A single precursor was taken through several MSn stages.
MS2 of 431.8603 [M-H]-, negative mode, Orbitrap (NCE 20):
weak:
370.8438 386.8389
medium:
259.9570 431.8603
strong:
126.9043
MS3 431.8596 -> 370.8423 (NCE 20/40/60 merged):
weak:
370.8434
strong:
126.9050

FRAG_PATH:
C9H8I2NO3- -(CH3NO2)-> C8H5I2O-
Molecular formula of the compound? C9H9I2NO3
Classification: Organic acids and derivatives / Carboxylic acids and derivatives
Compound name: 3,5-Diiodo-L-tyrosine
Q: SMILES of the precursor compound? NC(Cc1cc(I)c(O)c(I)c1)C(=O)O
